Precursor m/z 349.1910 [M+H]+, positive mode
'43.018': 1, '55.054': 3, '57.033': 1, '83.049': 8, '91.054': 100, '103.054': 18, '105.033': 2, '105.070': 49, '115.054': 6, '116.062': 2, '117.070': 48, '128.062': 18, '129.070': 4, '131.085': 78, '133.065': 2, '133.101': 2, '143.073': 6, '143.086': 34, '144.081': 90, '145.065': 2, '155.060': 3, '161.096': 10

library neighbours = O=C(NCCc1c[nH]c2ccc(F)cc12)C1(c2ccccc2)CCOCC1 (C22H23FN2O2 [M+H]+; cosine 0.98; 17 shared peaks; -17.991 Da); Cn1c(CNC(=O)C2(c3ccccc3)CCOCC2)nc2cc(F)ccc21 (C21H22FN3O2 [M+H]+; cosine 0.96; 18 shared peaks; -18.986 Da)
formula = C22H24N2O2
fragments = 144.081 C10H10N+; 143.086 C11H11+; 131.085 C10H11+; 128.062 C10H8+; 117.070 C9H9+; 105.070 C8H9+; 103.054 C8H7+; 91.054 C7H7+
class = Indoles and derivatives / Indoles
smiles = O=C(NCCc1c[nH]c2ccccc12)C1(c2ccccc2)CCOCC1
instrument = Orbitrap ID-X
collision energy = NCE 60%
